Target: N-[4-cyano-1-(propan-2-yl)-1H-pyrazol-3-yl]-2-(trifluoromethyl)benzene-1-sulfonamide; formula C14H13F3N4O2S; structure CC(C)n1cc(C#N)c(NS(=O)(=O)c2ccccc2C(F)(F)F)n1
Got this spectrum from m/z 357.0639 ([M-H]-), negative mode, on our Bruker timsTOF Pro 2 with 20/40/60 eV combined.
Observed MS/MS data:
357.064 999 C14H12F3N4O2S-
145.027 388 C7H4F3-
250.047 168
315.018 144 C11H6F3N4O2S-
208.989 115 C7H4F3O2S-
90.010 86 C4N3-
133.052 83 C6H5N4-
249.040 80
106.029 58
245.014 38 C10H5N4O2S-
181.052 27
106.041 24
229.033 23
182.028 20
Collision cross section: 173.4
